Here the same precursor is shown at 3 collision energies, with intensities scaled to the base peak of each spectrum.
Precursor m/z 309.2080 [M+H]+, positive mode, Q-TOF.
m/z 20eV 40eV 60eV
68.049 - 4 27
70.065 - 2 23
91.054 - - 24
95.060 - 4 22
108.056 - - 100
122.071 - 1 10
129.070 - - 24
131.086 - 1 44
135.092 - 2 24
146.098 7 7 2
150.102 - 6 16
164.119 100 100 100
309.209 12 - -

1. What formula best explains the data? C19H24N4
2. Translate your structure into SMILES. c1ccc2c(c1)CCCC2NCc1cnc(N2CCCC2)nc1
3. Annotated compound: N-{[2-(pyrrolidin-1-yl)pyrimidin-5-yl]methyl}-1,2,3,4-tetrahydronaphthalen-1-amine
